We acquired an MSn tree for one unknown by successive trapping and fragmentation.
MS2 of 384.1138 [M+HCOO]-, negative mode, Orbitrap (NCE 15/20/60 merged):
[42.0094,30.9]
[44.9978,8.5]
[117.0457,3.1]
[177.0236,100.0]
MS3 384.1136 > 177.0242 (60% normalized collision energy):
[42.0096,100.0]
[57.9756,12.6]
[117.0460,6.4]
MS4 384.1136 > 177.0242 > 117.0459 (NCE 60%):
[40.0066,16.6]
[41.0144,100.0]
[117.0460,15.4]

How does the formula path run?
C18H18N5O3S- -(C11H13NO3)-> C7H5N4S- -(N2S)-> C7H5N2-
FORMULA	C17H17N5OS
SMILES	Cc1cccc(NC(=O)CCSc2nnnn2-c2ccccc2)c1
